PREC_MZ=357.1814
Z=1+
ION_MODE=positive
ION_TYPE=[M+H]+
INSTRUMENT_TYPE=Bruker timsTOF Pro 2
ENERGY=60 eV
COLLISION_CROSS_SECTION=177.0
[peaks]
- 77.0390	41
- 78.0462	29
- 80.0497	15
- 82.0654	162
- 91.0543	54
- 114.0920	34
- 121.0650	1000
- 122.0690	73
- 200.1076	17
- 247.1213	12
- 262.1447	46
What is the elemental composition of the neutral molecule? C20H24N2O4. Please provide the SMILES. COc1ccc(CC(=O)N2CC(OC)CC2COc2cccnc2)cc1.
